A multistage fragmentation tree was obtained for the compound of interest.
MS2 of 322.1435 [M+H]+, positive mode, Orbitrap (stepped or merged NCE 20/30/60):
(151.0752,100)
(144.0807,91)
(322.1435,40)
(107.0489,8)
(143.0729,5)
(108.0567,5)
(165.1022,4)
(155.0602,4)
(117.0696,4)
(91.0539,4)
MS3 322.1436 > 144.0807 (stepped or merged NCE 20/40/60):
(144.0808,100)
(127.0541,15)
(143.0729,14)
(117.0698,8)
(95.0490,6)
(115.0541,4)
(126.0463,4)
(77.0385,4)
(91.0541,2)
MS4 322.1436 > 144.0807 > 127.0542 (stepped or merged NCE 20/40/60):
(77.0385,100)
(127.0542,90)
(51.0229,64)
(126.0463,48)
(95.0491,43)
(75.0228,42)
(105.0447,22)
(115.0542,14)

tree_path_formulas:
C20H20NO3+ -(C10H10O3)-> C10H10N+ -(H3N)-> C10H7+
FORMULA	C20H19NO3
SMILES	COc1ccc(CC(=O)Nc2cccc3ccccc23)cc1OC
NAME	2-(3,4-dimethoxyphenyl)-N-naphthalen-1-ylacetamide
